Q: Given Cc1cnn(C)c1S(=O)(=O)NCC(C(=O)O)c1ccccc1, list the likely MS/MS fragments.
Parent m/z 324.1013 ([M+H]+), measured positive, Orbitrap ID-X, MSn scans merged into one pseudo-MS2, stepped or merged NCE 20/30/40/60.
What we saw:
S >30%: 54.034, 97.076, 111.055, 159.022, 188.049, 278.096 | M 5-30%: 55.042, 118.065
